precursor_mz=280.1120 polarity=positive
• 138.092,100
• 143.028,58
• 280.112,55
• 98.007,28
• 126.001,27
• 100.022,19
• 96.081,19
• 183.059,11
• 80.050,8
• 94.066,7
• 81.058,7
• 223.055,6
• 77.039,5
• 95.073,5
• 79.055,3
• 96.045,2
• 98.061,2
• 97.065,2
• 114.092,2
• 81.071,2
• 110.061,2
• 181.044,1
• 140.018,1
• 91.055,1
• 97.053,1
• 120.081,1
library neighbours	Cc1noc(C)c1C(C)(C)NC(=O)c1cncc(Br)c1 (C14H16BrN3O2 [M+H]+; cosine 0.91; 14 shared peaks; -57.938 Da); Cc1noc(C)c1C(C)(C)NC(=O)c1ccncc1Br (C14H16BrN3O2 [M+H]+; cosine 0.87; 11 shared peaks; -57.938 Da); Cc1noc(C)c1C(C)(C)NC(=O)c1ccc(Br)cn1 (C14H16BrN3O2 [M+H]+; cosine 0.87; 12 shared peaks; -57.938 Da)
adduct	[M+H]+
candidate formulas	C13H14F5N (+0.3 ppm), C11H11F2N7 (+1.2 ppm), C13H17N3O2S (+2.1 ppm), C11H22NO3PS (-3.9 ppm), C15H15F2NO2 (-8.5 ppm); 23 CHNOPSFCl formulas within 10 ppm
formula	C13H17N3O2S
smiles	CCC(NC(=O)c1cnc(C)s1)c1c(C)noc1C
name	N-[1-(3,5-dimethyl-1,2-oxazol-4-yl)propyl]-2-methyl-1,3-thiazole-5-carboxamide
instrument	Bruker timsTOF Pro 2
collision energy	20/40/60 eV combined
ccs	167.9
